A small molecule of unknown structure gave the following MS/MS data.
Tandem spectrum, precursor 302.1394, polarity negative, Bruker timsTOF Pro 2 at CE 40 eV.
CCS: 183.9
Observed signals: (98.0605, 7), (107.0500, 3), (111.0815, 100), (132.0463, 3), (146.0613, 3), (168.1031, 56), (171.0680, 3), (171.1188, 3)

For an [M-H]- ion, the uncharged species has mass 302.1394 + 1.0073 = 303.1467 Da.
Of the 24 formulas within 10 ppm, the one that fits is C17H21NO4 (-1.3 ppm, RDBE 8).
Can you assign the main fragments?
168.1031 C9H14NO2-, loss of C8H6O2
146.0613 C9H8NO-, loss of C8H12O3
111.0815 C7H11O-, loss of C10H9NO3
98.0605 C5H8NO-, loss of C12H12O3
Likely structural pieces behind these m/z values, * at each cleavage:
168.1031 *N(C)C(=O)C1CCOC1C(=C)C
111.0815 *C1CCOC1C(=C)C
Correct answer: C=C(C)C1OCCC1C(=O)N(C)Cc1ccc(C(=O)O)cc1 with formula C17H21NO4
